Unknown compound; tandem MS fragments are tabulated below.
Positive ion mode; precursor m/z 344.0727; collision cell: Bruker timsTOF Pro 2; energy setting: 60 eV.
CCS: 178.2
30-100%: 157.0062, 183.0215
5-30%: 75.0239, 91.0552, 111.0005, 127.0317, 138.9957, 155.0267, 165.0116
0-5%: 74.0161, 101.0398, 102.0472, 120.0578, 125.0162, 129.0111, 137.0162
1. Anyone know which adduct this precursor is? [M+H]+
2. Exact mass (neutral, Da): 343.0645
3. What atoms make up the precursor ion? C15H19ClNO4S+
4. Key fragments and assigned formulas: 183.0215 C9H8ClO2+, 157.0062 C7H6ClO2+, 155.0267 C8H8ClO+, 111.0005 C6H4Cl+, 91.0552 C7H7+
5. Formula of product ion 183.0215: C9H8ClO2+
6. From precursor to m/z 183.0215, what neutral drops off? C6H11NO2S
7. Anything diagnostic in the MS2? 91.0552 = benzyl/tropylium
8. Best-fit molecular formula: C15H18ClNO4S
9. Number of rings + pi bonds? 7
10. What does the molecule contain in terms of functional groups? tertiary amine, benzene ring, pyrrolidine, aryl chloride
11. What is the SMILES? O=S1(=O)CC2CN(Cc3cc4c(cc3Cl)OCCO4)CC2C1
